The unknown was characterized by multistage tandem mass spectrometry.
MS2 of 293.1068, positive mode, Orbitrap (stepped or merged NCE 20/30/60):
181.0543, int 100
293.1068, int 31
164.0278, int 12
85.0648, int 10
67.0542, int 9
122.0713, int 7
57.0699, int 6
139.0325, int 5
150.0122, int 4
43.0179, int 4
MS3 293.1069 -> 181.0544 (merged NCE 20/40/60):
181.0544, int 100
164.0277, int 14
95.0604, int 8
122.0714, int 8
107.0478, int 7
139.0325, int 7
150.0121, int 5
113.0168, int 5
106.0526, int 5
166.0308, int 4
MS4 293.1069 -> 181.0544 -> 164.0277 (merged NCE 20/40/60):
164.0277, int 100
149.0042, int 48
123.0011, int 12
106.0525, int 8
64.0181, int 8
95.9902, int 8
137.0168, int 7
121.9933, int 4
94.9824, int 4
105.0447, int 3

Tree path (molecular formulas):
C13H17N4O2S+ -(C6H8O2)-> C7H9N4S+ -(H3N)-> C7H6N3S+
1. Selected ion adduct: [M+H]+
2. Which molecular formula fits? C13H16N4O2S
3. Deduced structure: Cn1cc(-c2csc(NC(=O)C3CCOCC3)n2)cn1
